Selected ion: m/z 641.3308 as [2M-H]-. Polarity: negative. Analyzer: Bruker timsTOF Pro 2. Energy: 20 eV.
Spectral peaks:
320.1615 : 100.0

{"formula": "C16H23N3O4", "fragments": "320.1615 C16H22N3O4-"}
